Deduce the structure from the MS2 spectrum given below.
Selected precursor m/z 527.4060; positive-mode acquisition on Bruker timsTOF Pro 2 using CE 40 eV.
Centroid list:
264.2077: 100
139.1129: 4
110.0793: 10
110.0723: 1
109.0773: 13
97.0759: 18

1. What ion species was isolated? [2M+H]+
2. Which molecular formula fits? C15H25N3O
3. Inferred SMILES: Cc1n[nH]c(C)c1CNC(=O)CC1CCCCC1C
